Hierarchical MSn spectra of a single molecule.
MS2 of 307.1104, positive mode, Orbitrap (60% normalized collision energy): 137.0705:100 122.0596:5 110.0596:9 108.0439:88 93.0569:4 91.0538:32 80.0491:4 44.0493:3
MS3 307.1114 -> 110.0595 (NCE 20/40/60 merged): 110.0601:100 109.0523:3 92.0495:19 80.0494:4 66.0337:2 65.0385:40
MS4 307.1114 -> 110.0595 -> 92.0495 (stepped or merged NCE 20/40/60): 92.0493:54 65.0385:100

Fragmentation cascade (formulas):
C15H19N2O3S+ -(C9H11NO2S)-> C6H8NO+ -(H2O)-> C6H6N+
ADDUCT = [M+H]+
FORMULA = C15H18N2O3S
SMILES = COc1ncccc1CN(C)S(=O)(=O)Cc1ccccc1
NAME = N-[(2-METHOXYPYRIDIN-3-YL)METHYL]-N-METHYL-1-PHENYLMETHANESULFONAMIDE
